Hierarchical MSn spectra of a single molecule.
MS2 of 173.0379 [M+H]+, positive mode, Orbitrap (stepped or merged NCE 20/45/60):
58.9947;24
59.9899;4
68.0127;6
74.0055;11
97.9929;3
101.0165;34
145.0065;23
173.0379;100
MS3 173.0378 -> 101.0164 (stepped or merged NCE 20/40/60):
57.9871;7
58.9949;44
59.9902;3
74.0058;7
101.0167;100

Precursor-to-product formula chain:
C6H9N2O2S+ -(C3H4O2)-> C3H5N2S+
Formula	C6H8N2O2S
Smiles	CCNc1ncc(C(=O)O)s1
